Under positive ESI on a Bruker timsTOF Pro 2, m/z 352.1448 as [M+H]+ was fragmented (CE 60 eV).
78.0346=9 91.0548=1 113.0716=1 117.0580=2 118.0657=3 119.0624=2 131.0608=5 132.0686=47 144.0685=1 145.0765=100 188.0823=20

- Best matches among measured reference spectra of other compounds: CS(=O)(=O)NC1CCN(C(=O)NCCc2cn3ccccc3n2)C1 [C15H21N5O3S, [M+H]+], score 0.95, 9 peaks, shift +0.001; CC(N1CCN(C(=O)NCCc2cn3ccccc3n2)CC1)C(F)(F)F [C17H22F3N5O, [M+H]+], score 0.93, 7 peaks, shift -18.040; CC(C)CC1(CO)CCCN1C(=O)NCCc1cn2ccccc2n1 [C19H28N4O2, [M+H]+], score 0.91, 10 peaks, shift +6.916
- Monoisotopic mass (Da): 351.1365
- What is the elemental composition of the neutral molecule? C15H21N5O3S
- Structure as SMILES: CS(=O)(=O)N1CCN(C(=O)NCCc2cn3ccccc3n2)CC1
